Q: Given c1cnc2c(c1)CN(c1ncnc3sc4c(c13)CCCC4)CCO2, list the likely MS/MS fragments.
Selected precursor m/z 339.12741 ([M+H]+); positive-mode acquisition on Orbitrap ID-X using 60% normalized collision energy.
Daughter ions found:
44.04952:4 45.04476:4 80.04940:13 108.04433:23 143.06049:3 160.02156:9 163.03255:6 177.04819:15 188.05289:3 189.04875:3 191.06380:3 202.04352:4 204.05916:36 205.07958:37 230.07489:4 232.09052:100
